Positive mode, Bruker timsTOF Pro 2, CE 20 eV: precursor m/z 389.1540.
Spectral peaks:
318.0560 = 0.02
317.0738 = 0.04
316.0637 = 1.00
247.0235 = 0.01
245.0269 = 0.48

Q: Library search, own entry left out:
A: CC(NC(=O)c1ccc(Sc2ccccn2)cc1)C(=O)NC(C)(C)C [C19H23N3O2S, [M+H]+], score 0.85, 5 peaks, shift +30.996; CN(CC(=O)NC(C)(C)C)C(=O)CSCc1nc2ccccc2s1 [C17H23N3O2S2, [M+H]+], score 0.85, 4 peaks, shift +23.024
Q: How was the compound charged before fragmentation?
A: [M+H]+
Q: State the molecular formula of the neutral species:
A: C20H24N2O4S
Q: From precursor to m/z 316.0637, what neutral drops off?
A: C4H11N
Q: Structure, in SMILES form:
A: c1cc2c(cc1-c1ccc(C(=O)N(C)CC(=O)NC(C)(C)C)s1)OCCO2
